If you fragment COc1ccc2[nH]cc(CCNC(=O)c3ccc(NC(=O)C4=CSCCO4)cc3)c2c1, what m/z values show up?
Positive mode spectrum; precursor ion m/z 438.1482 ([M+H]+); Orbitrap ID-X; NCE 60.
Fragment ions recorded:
[120.0444,43] <C7H6NO+>,[121.0284,86],[129.0004,85] <C5H5O2S+>,[146.0237,30] <C8H4NO2+>,[164.0165,22] <C8H6NOS+>,[174.0914,22] <C11H12NO+>,[220.0064,100] <C10H6NO3S+>,[248.0377,47] <C12H10NO3S+>
